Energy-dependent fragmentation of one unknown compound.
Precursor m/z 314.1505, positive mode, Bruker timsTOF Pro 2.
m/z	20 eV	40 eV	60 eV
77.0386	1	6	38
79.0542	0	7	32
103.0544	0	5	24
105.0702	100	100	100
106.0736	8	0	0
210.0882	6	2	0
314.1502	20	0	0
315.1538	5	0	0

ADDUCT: [M+H]+
FRAGMENTS: 105.0702 C8H9+, 103.0544 C8H7+, 79.0542 C6H7+, 77.0386 C6H5+
FORMULA: C17H19N3O3
SMILES: COC(=O)N1CCc2nn(Cc3ccc(C)cc3)c(=O)cc2C1
NAME: methyl 2-[(4-methylphenyl)methyl]-3-oxo-2H,3H,5H,6H,7H,8H-pyrido[4,3-c]pyridazine-6-carboxylate
